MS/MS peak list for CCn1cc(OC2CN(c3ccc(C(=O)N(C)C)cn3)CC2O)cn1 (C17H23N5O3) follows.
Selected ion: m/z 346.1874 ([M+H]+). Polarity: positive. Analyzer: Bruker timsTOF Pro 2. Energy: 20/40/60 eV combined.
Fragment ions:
# Strong
218.1297 [C12H16N3O+]; 301.1306 [C15H17N4O3+]; 346.1883 [C17H24N5O3+]
# Medium
135.0560 [C7H7N2O+]; 173.0718 [C10H9N2O+]; 178.0982 [C9H12N3O+]; 216.1143 [C12H14N3O+]
# Weak
145.0764 [C9H9N2+]; 149.0717 [C8H9N2O+]; 175.0878 [C10H11N2O+]; 190.0988 [C10H12N3O+]; 203.1061
